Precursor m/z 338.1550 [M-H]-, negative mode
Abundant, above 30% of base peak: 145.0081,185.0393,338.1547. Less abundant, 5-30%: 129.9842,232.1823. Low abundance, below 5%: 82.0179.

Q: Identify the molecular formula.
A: C16H25N3O3S
Q: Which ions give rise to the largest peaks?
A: 185.0393 C7H9N2O2S-, 145.0081 C4H5N2O2S-, 129.9842 C3H2N2O2S-
Q: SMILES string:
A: O=C(CS(=O)(=O)c1nccn1C1CC1)NC1CCCCCCC1
Q: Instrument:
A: Bruker timsTOF Pro 2
Q: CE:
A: 20/40/60 eV combined
Q: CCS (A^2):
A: 181.9
